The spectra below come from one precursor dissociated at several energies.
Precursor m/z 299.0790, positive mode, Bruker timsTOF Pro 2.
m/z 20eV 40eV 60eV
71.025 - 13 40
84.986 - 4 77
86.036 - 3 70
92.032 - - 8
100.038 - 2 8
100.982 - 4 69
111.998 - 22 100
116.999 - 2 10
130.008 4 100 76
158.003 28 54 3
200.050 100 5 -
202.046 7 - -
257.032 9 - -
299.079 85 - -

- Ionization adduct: [M+H]+
- Which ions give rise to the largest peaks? 200.050 C7H10N3O2S+; 100.982 C2HN2OS+; 86.036 C2H4N3O+
- Assigned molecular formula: C9H13F3N4O2S
- Structural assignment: CCCn1c(SCC(=O)NCC(F)(F)F)n[nH]c1=O
